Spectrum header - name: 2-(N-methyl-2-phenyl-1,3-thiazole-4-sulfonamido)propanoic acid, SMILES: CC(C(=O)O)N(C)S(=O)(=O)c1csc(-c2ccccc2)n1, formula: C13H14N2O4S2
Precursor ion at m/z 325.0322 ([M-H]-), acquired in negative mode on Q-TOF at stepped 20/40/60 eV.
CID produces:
160.0227:100[C9H6NS-] 174.0258:4 223.9849:25[C9H6NO2S2-] 253.0117:50[C10H9N2O2S2-] 325.0344:10[C13H13N2O4S2-]
